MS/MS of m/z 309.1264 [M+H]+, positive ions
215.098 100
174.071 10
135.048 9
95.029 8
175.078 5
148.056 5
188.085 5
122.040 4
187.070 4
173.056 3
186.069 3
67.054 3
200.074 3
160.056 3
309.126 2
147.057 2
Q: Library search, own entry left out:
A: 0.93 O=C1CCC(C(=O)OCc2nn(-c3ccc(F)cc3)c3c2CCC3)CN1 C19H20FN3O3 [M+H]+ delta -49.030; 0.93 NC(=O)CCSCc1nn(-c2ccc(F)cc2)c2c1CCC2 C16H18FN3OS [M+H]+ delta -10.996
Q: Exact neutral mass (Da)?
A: 308.1186
Q: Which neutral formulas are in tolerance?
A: C16H13FN6 (+1.8 ppm), C8H17FN8O2S (+3.9 ppm), C13H25O4PS (-6.5 ppm); 43 CHNOPSFCl formulas within 10 ppm
Q: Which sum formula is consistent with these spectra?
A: C16H13FN6
Q: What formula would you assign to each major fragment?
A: 215.098 C13H12FN2+, 173.056 C7H5N6+, 95.029 C6H4F+
Q: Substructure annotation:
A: nitrile, benzene ring, pyrazole, aryl fluoride
Q: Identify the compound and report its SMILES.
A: N#Cc1ncn(Cc2nn(-c3ccc(F)cc3)c3c2CCC3)n1
Q: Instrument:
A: Bruker timsTOF Pro 2
Q: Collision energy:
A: stepped 20/40/60 eV
Q: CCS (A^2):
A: 175.7
